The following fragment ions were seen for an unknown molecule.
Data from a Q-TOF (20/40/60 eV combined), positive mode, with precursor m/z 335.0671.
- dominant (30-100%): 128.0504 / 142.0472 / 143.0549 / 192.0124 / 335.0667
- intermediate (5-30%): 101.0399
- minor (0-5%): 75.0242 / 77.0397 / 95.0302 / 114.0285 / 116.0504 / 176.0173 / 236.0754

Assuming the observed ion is [M+H]+, M is 335.0671 - 1.0073 = 334.0598 Da.
Neutral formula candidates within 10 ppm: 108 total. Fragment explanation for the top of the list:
C11H7F5N6O -1.0 ppm, 100%
C9H12F2N8S2 +1.1 ppm, 100%
C16H12F2N2O2S +3.2 ppm, 100%
Spectrum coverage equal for C16H12F2N2O2S and C11H7F5N6O. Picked C16H12F2N2O2S, +3.2 ppm, RDBE 11.
Fragment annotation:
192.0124 C9H6NO2S+, loss of C7H7F2N
142.0472 C7H6F2N+, loss of C9H7NO2S
Formula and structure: C16H12F2N2O2S; CN(c1cc(F)ccc1F)S(=O)(=O)c1cccc2cccnc12
